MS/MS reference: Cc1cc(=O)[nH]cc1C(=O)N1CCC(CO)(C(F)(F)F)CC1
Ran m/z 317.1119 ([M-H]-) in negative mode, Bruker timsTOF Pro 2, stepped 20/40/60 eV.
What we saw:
<mz_array>107.0377 108.0455 135.0322 227.0828 247.0895 267.0956 317.1126</mz_array>
<intensity_array>10 4 3 5 5 100 22</intensity_array>
CCS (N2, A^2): 172.1
